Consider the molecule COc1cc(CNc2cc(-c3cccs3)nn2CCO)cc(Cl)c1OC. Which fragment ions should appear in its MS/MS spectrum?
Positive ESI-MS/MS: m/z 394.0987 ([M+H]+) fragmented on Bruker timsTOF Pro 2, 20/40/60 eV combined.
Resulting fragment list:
- > 30 %: 394.100 [C18H21ClN3O3S+]; 185.037
- 5–30 %: 165.036; 141.011 [C7H6ClO+]; 120.021; 107.050 [C7H7O+]; 79.054; 77.039 [C6H5+]
- ≤ 5 %: 178.044 [C8H8N3S+]; 170.013; 169.006; 135.045 [C8H7O2+]; 92.026
